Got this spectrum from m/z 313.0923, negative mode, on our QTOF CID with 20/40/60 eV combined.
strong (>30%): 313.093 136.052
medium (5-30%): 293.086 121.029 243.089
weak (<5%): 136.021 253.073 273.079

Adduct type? [M-H]-
State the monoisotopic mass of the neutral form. 314.0991
Precursor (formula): C13H12F3N4O2-
Main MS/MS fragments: 293.086 C13H11F2N4O2-, 243.089 C12H11N4O2-, 121.029 C7H5O2-
Propose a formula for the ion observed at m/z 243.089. C12H11N4O2-
What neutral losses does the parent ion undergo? FH (hydrogen fluoride) to 293.086
Q: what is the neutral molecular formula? C13H13F3N4O2
IHD? 8
What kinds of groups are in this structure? amide, pyridine, pyrazole, trifluoromethyl
Please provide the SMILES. CCc1cc(NC(=O)c2cccc(OCC(F)(F)F)n2)[nH]n1
